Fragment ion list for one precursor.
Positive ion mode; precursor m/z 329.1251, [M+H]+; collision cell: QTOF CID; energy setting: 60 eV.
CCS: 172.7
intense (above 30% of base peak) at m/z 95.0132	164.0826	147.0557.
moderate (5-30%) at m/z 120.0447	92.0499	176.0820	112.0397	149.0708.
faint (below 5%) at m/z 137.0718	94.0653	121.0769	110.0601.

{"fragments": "164.0826 C8H10N3O+; 147.0557 C8H7N2O+; 95.0132 C5H3O2+", "formula": "C16H16N4O4", "smiles": "Cc1oc2ncnc(NC(=O)CCNC(=O)c3ccco3)c2c1C"}
